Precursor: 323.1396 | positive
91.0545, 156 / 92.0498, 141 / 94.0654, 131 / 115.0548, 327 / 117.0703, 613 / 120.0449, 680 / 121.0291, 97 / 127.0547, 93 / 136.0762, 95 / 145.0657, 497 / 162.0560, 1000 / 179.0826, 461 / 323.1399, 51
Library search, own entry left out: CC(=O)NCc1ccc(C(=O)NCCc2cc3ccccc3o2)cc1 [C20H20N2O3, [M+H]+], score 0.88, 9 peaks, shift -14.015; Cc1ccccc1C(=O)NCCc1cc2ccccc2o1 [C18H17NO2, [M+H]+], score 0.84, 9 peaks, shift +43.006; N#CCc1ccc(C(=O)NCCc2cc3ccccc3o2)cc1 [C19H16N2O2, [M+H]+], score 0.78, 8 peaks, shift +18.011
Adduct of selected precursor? [M+H]+
Candidate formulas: C19H18N2O3 (+1.8 ppm), C18H23ClO3 (-3.9 ppm), C8H20F2N4O7 (+7.2 ppm); 47 CHNOPSFCl formulas within 10 ppm
Assigned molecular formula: C19H18N2O3
Fragment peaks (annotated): 179.0826 C9H11N2O2+; 162.0560 C9H8NO2+; 145.0657 C10H9O+; 120.0449 C7H6NO+; 117.0703 C9H9+
Which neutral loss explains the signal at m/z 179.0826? C10H8O
What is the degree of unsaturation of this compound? 12
Structural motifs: amide, benzene ring, furan
Structure, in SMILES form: c1c(CCNC(=O)c2ccc(NC(C)=O)cc2)oc2ccccc12
Annotated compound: N-[2-(1-benzofuran-2-yl)ethyl]-4-acetamidobenzamide
Which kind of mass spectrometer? Bruker timsTOF Pro 2
CE: 20/40/60 eV combined
CCS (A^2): 181.5
